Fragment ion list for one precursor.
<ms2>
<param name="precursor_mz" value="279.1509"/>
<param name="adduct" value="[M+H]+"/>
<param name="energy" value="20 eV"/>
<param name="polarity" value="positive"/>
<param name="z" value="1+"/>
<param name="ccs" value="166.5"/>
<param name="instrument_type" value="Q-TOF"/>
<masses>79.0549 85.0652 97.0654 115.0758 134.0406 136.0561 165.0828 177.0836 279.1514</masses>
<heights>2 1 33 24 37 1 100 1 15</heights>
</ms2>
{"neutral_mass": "278.1431", "precursor_ion": "C15H20FN2O2+", "fragments": "165.0828 C9H10FN2+, 134.0406 C8H5FN+, 115.0758 C6H11O2+, 97.0654 C6H9O+", "formula": "C15H19FN2O2", "rdbe": "7", "groups": "alcohol; tertiary amine; nitrile; benzene ring; aryl fluoride", "smiles": "CN(Cc1ccc(F)c(C#N)c1)C1(CO)CCOCC1"}
